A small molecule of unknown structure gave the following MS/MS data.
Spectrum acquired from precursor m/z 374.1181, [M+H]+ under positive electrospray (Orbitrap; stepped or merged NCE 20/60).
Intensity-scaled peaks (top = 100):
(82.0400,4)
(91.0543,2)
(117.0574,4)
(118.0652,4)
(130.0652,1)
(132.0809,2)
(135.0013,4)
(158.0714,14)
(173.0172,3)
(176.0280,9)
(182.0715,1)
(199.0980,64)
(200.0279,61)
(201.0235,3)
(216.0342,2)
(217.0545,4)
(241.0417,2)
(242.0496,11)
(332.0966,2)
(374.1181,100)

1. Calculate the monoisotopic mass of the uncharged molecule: 373.1110
2. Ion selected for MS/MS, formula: C19H16N7S+
3. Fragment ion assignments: 135.0013 C6H3N2S+
4. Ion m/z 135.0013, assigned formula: C6H3N2S+
5. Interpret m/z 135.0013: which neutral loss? C13H13N5
6. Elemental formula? C19H15N7S
7. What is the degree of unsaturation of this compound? 16
8. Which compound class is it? Azoles / Triazoles
9. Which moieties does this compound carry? aniline nitrogen; benzene ring; pyrimidine
10. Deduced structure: Cc1cccc(-c2nc3nc(C)cc(Nc4cccc5nsnc45)n3n2)c1
